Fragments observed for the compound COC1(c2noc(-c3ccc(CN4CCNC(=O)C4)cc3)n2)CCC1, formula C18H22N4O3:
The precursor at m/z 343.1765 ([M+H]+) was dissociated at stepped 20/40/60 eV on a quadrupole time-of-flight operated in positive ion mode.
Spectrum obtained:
• 85.065 — 11 = C5H9O+
• 89.039 — 26 = C7H5+
• 90.047 — 78 = C7H6+
• 116.050 — 58 = C8H6N+
• 118.042 — 95
• 131.060 — 24 = C8H7N2+
• 144.070 — 6 = C9H8N2+
• 159.056 — 37 = C9H7N2O+
• 215.082 — 50 = C12H11N2O2+
• 228.090 — 32 = C13H12N2O2+
• 231.125 — 14 = C12H15N4O+
• 243.114 — 100 = C14H15N2O2+
• 311.151 — 10 = C17H19N4O2+
• 315.182 — 68 = C17H23N4O2+
• 343.177 — 26 = C18H23N4O3+
